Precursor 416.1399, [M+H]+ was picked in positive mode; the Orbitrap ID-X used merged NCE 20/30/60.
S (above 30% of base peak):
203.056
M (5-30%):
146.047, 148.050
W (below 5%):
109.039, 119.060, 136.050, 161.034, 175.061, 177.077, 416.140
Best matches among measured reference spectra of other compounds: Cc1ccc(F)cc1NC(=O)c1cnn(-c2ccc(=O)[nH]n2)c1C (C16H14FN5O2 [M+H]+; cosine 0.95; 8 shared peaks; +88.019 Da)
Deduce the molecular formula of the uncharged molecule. C19H21N5O4S
Peak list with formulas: 203.056 C9H7N4O2+; 177.077 C8H9N4O+
What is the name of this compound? N-[1-(benzenesulfonyl)butan-2-yl]-5-methyl-1-(6-oxo-1,6-dihydropyridazin-3-yl)-1H-pyrazole-4-carboxamide
Proposed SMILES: CCC(CS(=O)(=O)c1ccccc1)NC(=O)c1cnn(-c2ccc(=O)[nH]n2)c1C
